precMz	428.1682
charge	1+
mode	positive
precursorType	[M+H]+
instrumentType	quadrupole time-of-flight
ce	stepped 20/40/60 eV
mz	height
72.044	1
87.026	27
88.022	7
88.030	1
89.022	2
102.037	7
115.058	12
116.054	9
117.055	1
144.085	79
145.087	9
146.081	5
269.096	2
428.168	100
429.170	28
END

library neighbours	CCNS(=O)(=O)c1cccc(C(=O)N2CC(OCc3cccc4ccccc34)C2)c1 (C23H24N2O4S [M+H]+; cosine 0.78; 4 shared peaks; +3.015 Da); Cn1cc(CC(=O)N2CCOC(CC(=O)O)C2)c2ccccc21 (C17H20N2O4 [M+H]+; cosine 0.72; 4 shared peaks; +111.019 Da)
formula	C19H29N3O4S2
smiles	C1CSCCC(C)N1CC(=O)Nc1ccc(C)c(S(=O)(=O)N2CCOCC2)c1
